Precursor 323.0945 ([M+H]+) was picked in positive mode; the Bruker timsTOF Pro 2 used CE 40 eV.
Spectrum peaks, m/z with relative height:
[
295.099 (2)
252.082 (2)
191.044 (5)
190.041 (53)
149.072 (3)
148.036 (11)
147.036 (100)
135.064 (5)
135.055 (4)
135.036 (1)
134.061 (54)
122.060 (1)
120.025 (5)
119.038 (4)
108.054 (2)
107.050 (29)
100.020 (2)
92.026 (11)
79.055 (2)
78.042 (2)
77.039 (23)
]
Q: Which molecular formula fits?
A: C17H11FN4O2
Q: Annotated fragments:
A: 107.050 C7H7O+, 77.039 C6H5+
Q: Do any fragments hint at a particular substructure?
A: 77.039 = phenyl
Q: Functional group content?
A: methoxy; benzene ring; pyrimidine; aryl fluoride
Q: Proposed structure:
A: COc1ccc(-c2nn3cnc4cc(F)ccc4c3nc2=O)cc1
